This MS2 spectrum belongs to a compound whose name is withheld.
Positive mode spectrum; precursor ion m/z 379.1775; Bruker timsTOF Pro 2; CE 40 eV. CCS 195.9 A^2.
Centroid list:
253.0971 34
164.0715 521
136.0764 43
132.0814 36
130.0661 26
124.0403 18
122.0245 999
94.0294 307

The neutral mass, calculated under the [M+H]+ assumption, is 379.1775 - 1.0073 = 378.1702 Da.
Accurate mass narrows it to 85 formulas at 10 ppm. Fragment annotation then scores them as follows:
C14H22N10OS +0.9 ppm, 100%
C21H22N4O3 +2.7 ppm, 100%
C13H23F5N4O3 +3.2 ppm, 100%
C11H20F2N10O3 +3.8 ppm, 100%
Tied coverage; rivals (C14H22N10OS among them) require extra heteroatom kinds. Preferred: C21H22N4O3, +2.7 ppm, RDBE 13.
Reading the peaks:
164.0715 C9H10NO2+, loss of C12H13N3O
136.0764 C8H10NO+, loss of C13H13N3O2
132.0814 C9H10N+, loss of C12H13N3O3
122.0245 C6H4NO2+, loss of C15H19N3O
94.0294 C5H4NO+, loss of C16H19N3O2
Annotated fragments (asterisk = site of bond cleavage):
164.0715 *C(=O)c1cncc(OC(C)C)c1
136.0764 *c1cncc(OC(C)C)c1
132.0814 *C1Cc2ccccc2CN1*
122.0245 *Oc1cncc(C(*)=O)c1
The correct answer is 3-(5-methyl-1,3,4-oxadiazol-2-yl)-2-[5-(propan-2-yloxy)pyridine-3-carbonyl]-1,2,3,4-tetrahydroisoquinoline, C21H22N4O3, SMILES Cc1nnc(C2Cc3ccccc3CN2C(=O)c2cncc(OC(C)C)c2)o1.
